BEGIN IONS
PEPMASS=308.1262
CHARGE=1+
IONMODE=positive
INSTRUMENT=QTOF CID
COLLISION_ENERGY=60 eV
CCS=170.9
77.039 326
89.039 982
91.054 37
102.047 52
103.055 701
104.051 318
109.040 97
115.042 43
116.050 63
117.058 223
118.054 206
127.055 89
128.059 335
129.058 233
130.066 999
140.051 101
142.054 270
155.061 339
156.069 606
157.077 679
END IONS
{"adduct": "[M+H]+", "formula": "C15H13N7O", "smiles": "Cn1ncc2c(=O)n(Cc3cccc(-n4cccn4)c3)nnc21"}
